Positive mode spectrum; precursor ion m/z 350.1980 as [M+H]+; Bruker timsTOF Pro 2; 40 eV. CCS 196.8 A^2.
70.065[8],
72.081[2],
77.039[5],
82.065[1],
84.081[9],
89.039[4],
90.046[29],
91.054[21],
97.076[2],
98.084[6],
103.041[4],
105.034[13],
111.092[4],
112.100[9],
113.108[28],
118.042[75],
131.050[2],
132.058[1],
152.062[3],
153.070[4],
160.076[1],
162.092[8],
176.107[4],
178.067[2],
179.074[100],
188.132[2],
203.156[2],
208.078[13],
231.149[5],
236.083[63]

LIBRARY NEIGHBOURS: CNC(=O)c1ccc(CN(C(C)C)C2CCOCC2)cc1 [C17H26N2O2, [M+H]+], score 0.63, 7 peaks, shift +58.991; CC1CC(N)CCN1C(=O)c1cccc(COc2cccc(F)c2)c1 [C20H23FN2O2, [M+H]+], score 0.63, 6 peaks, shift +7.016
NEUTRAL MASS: 349.1903
CANDIDATE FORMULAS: C20H23N5O (+1.3 ppm), C17H24FN5O2 (-1.9 ppm), C15H29FN3O3P (-6.7 ppm), C14H27F4NO4 (+8.9 ppm); 30 CHNOPSFCl formulas within 10 ppm
FORMULA: C20H23N5O
SMILES: CC1CN(C)CCN1C(=O)c1ccc(Cn2nnc3ccccc32)cc1
